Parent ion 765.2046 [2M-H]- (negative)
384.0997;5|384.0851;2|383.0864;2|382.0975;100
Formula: C18H17N5O3S
Instrument: Bruker timsTOF Pro 2
Collision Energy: 20 eV
Ccs: 257.9
